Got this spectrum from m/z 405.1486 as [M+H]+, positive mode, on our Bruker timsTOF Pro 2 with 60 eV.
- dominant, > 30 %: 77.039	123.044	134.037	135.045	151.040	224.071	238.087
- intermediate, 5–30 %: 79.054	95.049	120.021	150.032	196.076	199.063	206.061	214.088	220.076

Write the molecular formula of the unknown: C20H24N2O5S. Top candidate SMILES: COc1ccc(S(=O)(=O)N2CCOCC2)cc1C(=O)Nc1cc(C)cc(C)c1. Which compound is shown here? N-(3,5-dimethylphenyl)-2-methoxy-5-(morpholine-4-sulfonyl)benzamide.
